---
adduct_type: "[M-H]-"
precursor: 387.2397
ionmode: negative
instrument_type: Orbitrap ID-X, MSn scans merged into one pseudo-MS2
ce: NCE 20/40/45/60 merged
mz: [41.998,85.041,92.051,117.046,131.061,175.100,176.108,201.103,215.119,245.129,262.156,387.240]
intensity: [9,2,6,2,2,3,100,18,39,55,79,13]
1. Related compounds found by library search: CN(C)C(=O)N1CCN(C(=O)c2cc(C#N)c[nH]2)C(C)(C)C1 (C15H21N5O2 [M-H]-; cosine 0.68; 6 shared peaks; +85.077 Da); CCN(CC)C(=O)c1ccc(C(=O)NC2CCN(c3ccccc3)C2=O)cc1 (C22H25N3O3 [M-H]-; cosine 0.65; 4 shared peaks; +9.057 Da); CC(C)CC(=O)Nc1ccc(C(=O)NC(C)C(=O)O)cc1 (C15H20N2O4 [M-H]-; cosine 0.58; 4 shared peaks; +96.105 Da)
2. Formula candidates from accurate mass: C11H30F2N10O3 (-0.2 ppm), C21H32N4O3 (-1.2 ppm), C18H33FN4O4 (-4.1 ppm); 17 CHNOPSFCl formulas within 5 ppm
3. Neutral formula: C21H32N4O3
4. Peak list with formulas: 262.156 C14H20N3O2-, 245.129 C14H17N2O2-, 215.119 C13H15N2O-, 201.103 C12H13N2O-, 176.108 C11H14NO-, 92.051 C6H6N-, 41.998 CNO-
5. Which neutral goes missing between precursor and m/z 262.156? C7H11NO
6. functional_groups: amide; urea; benzene ring
7. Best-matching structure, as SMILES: CC(C)(C)C(=O)Nc1ccc(C(=O)NCCNC(=O)NC2CCCCC2)cc1
